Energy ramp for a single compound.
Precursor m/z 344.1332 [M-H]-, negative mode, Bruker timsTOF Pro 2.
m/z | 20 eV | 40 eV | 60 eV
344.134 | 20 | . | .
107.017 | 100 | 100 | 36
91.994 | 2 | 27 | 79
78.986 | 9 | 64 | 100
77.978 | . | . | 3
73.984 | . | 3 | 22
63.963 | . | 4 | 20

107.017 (C3H7O2S-) rules the low-energy spectrum, and 78.986 (CH3O2S-) rules the high-energy one.
1. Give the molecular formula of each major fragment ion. 107.017 C3H7O2S-; 91.994 C2H4O2S-; 78.986 CH3O2S-; 73.984 C2H2OS-; 63.963 O2S-
2. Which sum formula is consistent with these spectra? C19H23NO3S
3. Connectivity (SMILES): N(C(=O)C(C)S(C)(=O)=O)C(CCc1ccccc1)c1ccccc1
